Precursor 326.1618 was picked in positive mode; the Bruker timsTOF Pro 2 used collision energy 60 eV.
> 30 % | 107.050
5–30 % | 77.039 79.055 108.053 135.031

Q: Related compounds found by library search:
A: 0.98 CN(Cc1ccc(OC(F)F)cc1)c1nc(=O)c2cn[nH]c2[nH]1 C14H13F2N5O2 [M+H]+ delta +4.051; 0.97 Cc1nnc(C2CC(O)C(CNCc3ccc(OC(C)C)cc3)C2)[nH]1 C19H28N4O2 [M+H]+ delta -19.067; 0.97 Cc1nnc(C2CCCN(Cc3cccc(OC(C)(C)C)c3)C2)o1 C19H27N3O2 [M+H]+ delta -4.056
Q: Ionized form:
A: [M+H]+
Q: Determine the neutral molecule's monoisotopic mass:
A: 325.1539
Q: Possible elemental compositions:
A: C17H19N5O2 (+2.0 ppm), C9H24ClN9S (-5.7 ppm), C14H25F2NO3S (+6.8 ppm), C14H20F5N3 (-9.9 ppm); 31 CHNOPSFCl formulas within 10 ppm
Q: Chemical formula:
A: C17H19N5O2
Q: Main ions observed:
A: 107.050 C7H7O+, 79.055 C6H7+, 77.039 C6H5+
Q: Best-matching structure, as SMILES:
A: O=c1nc(NCc2ccc(OC3CCCC3)cc2)[nH]c2[nH]ncc12
